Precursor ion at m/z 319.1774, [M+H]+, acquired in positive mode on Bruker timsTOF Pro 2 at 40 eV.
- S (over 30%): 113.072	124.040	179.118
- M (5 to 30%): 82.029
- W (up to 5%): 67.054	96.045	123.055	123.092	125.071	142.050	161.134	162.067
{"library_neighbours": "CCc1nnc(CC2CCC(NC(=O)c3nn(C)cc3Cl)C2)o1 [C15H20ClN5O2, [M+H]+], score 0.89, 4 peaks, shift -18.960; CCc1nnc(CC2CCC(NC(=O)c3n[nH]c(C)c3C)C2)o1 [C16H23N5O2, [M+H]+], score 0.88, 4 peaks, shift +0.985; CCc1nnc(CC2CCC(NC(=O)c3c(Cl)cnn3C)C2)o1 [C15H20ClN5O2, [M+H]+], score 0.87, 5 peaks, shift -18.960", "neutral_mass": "318.1692", "candidate_formulas": "C16H22N4O3 (+2.9 ppm), C11H22F4N4O2 (+7.0 ppm), C16H25ClF2N2 (+8.5 ppm); 24 CHNOPSFCl formulas within 10 ppm", "formula": "C16H22N4O3", "precursor_ion": "C16H23N4O3+", "fragments": "179.118 C10H15N2O+; 124.040 C6H6NO2+; 113.072 C5H9N2O+; 82.029 C4H4NO+", "smiles": "CCc1nnc(CC2CCC(NC(=O)c3nc(C)oc3C)C2)o1"}
